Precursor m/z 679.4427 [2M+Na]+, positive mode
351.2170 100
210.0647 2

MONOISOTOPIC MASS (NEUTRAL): 328.2263. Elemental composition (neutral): C19H28N4O. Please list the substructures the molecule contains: urea, pyridine, pyrrolidine, imidazole. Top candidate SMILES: Cc1ccc2nc(CNC(=O)N3CCCC3CC(C)(C)C)cn2c1. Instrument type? Bruker timsTOF Pro 2. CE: 40 eV. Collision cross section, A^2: 260.8.
